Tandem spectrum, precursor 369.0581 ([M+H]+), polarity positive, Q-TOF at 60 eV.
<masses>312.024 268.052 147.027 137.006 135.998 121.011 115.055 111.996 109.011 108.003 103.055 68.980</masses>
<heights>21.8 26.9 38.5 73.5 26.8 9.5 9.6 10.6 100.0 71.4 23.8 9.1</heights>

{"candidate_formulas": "C18H13ClN4OS (+2.6 ppm), C9H14Cl2F4N6O (-9.2 ppm), C9H11F6N4O3P (+9.6 ppm), C18H18ClFOS2 (+9.9 ppm); 179 CHNOPSFCl formulas within 10 ppm", "formula": "C18H13ClN4OS", "smiles": "C#CCSc1cccc(C(=O)Nc2ccn(-c3ncccc3Cl)n2)c1"}
